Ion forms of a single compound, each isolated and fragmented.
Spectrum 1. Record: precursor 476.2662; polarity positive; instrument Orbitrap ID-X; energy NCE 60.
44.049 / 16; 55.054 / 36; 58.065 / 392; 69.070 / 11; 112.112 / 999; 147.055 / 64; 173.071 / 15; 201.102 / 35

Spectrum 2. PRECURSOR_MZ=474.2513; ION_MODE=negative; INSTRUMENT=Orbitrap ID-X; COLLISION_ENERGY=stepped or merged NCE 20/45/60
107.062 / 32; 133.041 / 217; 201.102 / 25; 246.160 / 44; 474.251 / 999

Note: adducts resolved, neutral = 475.2589 from 476.2662 as [M+H]+; 475.2586 from 474.2513 as [M-H]-.
FORMULA: C27H33N5O3
FRAGMENTS: from the [M+H]+ precursor, 201.102 C12H13N2O+; 147.055 C8H7N2O+; 112.112 C7H14N+; 58.065 C3H8N+; 55.054 C4H7+
SMILES: O=C(CN1CCCCCC1)Nc1cccc(NC(=O)C2CCN(c3nc4ccccc4o3)CC2)c1
